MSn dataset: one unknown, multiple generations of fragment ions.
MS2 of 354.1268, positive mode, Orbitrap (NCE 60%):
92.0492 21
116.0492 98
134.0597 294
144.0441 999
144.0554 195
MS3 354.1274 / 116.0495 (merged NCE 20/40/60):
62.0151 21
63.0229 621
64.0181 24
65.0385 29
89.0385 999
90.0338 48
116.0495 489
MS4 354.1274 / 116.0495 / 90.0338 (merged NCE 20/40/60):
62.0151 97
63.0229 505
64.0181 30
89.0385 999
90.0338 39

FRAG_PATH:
C19H20N3O2S+, minus C11H14N2O2S gives C8H6N+, minus C2H2 gives C6H4N+
adduct	[M+H]+
formula	C19H19N3O2S
smiles	O=C(Cc1ccsc1)NC1CCN(C(=O)c2ccc3cc[nH]c3c2)C1
